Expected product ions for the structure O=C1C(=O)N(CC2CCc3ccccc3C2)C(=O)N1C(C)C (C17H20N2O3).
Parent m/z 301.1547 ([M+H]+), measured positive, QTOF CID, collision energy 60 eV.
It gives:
Mass	91.055	128.063	115.055	117.070	105.071	130.078	116.062	127.055	103.055	143.087	145.102	141.070	79.055	77.040
Height	999	971	720	690	406	323	294	199	158	155	149	54	53	24
ion	C7H7+	C10H8+	C9H7+	C9H9+	C8H9+	C10H10+	C9H8+	C10H7+	C8H7+	C11H11+	C11H13+	C11H9+	C6H7+	C6H5+
CCS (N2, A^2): 162.6
